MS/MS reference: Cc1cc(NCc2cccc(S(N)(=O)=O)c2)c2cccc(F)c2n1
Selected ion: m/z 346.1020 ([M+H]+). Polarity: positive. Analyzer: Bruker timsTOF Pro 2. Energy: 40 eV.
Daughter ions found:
346.1031 100 C17H17FN3O2S+
176.0750 73
170.0276 72 C7H8NO2S+
266.1223 39 C17H15FN2+
177.0824 36 C10H10FN2+
79.0556 11
265.1143 10 C17H14FN2+
106.0663 7
149.0642 6
77.0397 5
189.0831 5 C11H10FN2+
225.0832 3
91.0554 3
250.0917 3
245.1078 2 C17H13N2+
Ion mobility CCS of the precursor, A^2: 180.3
